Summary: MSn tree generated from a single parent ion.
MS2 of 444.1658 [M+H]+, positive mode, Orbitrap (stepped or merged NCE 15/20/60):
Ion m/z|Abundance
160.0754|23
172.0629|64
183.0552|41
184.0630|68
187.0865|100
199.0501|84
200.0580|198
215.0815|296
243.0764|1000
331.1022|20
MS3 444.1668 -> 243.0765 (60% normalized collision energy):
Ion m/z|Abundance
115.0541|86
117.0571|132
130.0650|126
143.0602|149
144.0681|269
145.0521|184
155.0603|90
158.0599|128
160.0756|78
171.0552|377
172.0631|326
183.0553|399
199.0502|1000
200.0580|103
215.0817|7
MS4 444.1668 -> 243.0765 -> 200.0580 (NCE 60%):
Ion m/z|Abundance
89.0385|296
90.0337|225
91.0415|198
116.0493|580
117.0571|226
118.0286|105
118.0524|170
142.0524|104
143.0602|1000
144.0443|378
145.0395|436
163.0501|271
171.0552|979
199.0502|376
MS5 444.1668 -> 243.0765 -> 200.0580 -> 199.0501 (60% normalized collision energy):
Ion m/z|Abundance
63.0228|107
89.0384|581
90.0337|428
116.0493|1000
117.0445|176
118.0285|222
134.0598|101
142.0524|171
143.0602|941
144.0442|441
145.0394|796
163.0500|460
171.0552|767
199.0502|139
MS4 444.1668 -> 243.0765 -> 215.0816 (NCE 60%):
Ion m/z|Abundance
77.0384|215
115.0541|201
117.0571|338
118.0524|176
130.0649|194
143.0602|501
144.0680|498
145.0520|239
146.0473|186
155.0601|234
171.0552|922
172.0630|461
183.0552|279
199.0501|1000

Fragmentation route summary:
C24H22N5O4+ -(C11H11N3O)-> C13H11N2O3+ -(C2H3O)-> C11H8N2O2+ -(H)-> C11H7N2O2+
C24H22N5O4+ -(C11H11N3O)-> C13H11N2O3+ -(CO)-> C12H11N2O2+
formula: C24H21N5O4
smiles: c1(=O)ccc(-c2ccccc2NC(=O)Cn2nc(-c3ccccc3OC)ccc2=O)nn1C
